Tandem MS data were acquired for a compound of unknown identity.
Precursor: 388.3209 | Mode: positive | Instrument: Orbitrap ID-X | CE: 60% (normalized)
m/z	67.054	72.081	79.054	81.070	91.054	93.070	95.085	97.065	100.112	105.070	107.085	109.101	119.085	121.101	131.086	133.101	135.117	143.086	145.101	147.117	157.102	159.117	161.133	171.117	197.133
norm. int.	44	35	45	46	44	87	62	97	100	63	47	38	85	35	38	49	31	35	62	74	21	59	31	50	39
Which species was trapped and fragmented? [M+H]+. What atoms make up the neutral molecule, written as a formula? C25H41NO2. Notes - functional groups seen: ketone, tertiary amine, steroid-type tetracycle. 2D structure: CCN(CC)CCOC1CCC2(C)C(=CCC3C4CCC(=O)C4(C)CCC32)C1.
